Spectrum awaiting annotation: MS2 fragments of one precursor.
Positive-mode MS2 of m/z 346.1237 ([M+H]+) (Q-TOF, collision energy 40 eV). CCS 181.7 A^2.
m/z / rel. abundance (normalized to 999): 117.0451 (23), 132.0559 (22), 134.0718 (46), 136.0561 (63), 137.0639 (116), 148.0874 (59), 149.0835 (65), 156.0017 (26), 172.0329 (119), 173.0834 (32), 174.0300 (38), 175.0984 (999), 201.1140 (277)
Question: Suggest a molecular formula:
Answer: C17H17ClFN5
Question: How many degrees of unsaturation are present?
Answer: 11
Question: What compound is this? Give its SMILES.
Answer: Cc1nnc(N2CCN(c3ccc(F)cc3Cl)CC2)c(C#N)c1C
Question: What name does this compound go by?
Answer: 3-[4-(2-chloro-4-fluorophenyl)piperazin-1-yl]-5,6-dimethylpyridazine-4-carbonitrile
